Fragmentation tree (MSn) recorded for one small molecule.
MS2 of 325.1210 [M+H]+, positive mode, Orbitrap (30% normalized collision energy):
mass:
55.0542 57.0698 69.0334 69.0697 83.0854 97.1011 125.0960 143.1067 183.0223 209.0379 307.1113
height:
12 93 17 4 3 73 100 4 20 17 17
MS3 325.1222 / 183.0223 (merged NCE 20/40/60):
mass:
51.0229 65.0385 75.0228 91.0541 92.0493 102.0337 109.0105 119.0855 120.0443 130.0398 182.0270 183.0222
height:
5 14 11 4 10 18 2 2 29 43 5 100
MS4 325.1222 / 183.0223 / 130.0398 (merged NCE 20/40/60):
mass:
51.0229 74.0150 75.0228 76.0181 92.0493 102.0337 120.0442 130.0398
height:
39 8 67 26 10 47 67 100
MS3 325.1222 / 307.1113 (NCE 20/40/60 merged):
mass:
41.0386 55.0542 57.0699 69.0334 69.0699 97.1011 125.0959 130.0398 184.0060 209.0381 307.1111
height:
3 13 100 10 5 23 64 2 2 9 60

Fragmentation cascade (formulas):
C15H21N2O4S+, minus C8H14O2 gives C7H7N2O2S+
C15H21N2O4S+, minus H2O gives C15H19N2O3S+
formula: C15H20N2O4S
smiles: CC(C)(C)CC(CC(=O)O)NS(=O)(=O)c1ccccc1C#N
